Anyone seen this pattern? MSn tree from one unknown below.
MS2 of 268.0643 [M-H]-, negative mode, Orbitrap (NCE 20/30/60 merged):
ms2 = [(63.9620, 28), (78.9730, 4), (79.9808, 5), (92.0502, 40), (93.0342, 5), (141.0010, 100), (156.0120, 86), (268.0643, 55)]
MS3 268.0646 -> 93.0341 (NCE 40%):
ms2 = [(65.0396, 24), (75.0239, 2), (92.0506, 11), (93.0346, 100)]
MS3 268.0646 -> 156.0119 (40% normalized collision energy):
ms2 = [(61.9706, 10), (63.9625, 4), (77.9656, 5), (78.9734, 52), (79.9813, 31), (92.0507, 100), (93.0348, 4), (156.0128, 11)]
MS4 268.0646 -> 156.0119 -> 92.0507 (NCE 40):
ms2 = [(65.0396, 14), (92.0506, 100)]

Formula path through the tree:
C12H14NO4S- -(C6H9NO3S)-> C6H5O-
C12H14NO4S- -(C6H8O2)-> C6H6NO2S- -(O2S)-> C6H6N-
Which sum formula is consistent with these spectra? C12H15NO4S
Please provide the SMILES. O=C(O)C1(NS(=O)(=O)c2ccccc2)CCCC1
